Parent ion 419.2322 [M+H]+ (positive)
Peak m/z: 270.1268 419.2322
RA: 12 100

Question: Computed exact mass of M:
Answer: 418.2250
Question: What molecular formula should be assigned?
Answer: C18H34N4O5S
Question: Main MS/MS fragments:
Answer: 270.1268 C12H20N3O2S+
Question: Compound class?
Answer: Organoheterocyclic compounds > Biotin and derivatives
Question: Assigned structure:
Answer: NCCOCCOCCOCCNC(=O)CCCCC1SCC2NC(=O)NC21
Question: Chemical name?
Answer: Biotin-PEG3-Amine
Question: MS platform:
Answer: Orbitrap ID-X
Question: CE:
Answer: NCE 20
